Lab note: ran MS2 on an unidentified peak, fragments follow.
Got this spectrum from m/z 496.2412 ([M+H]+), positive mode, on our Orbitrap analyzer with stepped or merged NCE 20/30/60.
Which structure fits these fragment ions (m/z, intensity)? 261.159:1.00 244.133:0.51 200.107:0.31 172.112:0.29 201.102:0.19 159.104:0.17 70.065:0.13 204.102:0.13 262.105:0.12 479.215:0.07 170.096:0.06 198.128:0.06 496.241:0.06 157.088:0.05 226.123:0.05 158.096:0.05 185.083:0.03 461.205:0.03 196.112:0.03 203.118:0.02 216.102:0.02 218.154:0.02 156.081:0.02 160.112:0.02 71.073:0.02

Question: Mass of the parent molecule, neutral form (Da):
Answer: 495.2345
Question: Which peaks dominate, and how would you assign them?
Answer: 261.159 C15H21N2O2+, 244.133 C15H18NO2+, 201.102 C12H13N2O+, 200.107 C13H14NO+, 172.112 C12H14N+
Question: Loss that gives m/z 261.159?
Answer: C10H12F3NO2
Question: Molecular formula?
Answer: C25H32F3N3O4
Question: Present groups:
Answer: amide, alcohol, secondary amine, aniline nitrogen, benzene ring, trifluoromethyl
Question: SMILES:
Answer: CC(Cc1cc2c(c(C(N)=O)c1)N(CCCO)CC2)NCCOc1ccccc1OCC(F)(F)F
Question: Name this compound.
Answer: Silodosin
